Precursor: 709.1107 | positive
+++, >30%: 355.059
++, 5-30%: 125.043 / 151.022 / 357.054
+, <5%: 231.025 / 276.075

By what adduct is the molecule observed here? [2M+H]+
Molecular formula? C15H15FN2O3S2
Determine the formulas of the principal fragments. 151.022 C8H7OS+
Structure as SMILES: CS(=O)(=O)Nc1cc(NC(=O)c2cc3c(s2)CCC3)ccc1F
Instrument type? Bruker timsTOF Pro 2
Which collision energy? stepped 20/40/60 eV
Collision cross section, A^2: 239.0
